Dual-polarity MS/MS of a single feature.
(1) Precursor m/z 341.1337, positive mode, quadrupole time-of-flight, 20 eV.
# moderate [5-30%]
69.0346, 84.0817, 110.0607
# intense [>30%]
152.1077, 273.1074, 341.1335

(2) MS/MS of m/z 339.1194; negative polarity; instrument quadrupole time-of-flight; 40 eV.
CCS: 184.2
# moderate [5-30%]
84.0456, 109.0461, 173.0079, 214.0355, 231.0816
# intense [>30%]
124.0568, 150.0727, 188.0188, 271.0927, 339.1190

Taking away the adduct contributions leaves 340.1264 from 341.1337 as [M+H]+; 340.1267 from 339.1194 as [M-H]-.
Question: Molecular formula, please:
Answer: C16H21FN2O3S
Question: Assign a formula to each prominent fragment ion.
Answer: from the [M-H]- precursor, 271.0927 C12H16FN2O2S-; 214.0355 C9H9FNO2S-; 188.0188 C7H7FNO2S-; 173.0079 C7H6FO2S-; 84.0456 C4H6NO-
Question: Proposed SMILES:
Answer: Cc1cc(F)cc(S(=O)(=O)NC2CCN(C(=O)C3CC3)CC2)c1
Question: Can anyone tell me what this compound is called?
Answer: N-(1-cyclopropanecarbonylpiperidin-4-yl)-3-fluoro-5-methylbenzene-1-sulfonamide
